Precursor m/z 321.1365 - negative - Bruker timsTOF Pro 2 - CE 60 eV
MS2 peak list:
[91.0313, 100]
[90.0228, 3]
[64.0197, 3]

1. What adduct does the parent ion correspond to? [M-H]-
2. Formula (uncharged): C18H18N4O2
3. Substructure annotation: amide; nitrile; benzene ring; piperidine
4. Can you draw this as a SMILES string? N#Cc1c[nH]c(C(=O)NC2CCN(C(=O)c3ccccc3)CC2)c1
5. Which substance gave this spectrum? N-(1-benzoylpiperidin-4-yl)-4-cyano-1H-pyrrole-2-carboxamide
